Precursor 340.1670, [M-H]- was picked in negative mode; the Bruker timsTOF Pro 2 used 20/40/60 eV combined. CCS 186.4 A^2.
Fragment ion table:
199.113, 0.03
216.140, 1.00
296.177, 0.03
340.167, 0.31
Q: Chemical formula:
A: C19H23N3O3
Q: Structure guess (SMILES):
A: CC1(C)CCC(CC(=O)Nc2ccn(CC(=O)O)n2)c2ccccc21
